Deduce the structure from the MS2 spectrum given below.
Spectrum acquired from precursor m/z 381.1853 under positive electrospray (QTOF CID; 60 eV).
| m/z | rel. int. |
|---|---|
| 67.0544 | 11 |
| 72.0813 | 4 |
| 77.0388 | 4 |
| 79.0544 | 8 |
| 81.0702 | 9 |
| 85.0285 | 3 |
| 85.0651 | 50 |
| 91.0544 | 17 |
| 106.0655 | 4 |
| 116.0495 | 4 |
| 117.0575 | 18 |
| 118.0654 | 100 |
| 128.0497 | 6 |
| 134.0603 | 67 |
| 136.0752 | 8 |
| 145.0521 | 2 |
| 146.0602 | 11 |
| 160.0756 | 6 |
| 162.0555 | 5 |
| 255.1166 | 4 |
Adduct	[M+H]+
Fragments	146.0602 C9H8NO+; 134.0603 C8H8NO+; 118.0654 C8H8N+; 117.0575 C8H7N+; 91.0544 C7H7+; 85.0651 C5H9O+; 81.0702 C6H9+; 67.0544 C5H7+
Formula	C19H28N2O4S
Rdbe	7
Groups	amide, sulfonamide, benzene ring
Smiles	CCN(CC)S(=O)(=O)c1ccc2c(c1)CCN2C(=O)CC1CCCCO1
